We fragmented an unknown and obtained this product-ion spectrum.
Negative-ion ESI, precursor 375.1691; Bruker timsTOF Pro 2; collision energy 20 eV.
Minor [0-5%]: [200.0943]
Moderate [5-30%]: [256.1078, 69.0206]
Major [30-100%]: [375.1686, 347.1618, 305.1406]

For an [M-H]- ion, the uncharged species has mass 375.1691 + 1.0073 = 376.1764 Da.
Accurate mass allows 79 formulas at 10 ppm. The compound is C19H20N8O (+1.0 ppm, 14 rings plus double bonds).
Given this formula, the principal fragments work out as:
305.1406 C18H17N4O-, loss of CH2N4
69.0206 CHN4-, loss of C18H18N4O
Explained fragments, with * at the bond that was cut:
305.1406 *C(Cc1ccccc1)C(=O)Nc1cnc2c(cnn2C(C)C)c1
69.0206 *n1cnnn1
All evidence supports C19H20N8O with the connectivity CC(C)n1ncc2cc(NC(=O)C(Cc3ccccc3)n3cnnn3)cnc21.
